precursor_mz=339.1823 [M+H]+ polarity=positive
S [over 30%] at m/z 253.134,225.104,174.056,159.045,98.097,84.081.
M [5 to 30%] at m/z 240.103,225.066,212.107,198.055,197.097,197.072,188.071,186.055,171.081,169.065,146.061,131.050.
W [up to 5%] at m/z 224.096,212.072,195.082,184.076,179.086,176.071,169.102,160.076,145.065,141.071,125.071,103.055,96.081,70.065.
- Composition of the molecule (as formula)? C19H22N4O2
- Determine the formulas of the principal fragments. 253.134 C16H17N2O+, 225.104 C14H13N2O+, 197.072 C12H9N2O+, 188.071 C11H10NO2+, 174.056 C10H8NO2+, 159.045 C10H7O2+, 98.097 C6H12N+, 84.081 C5H10N+
- Structure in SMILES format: o1c(C(=O)N(C)C2(CN)CCC2)c(Cn2cccn2)c2ccccc12
- Instrument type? Bruker timsTOF Pro 2
- Which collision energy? 40 eV
- CCS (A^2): 178.7
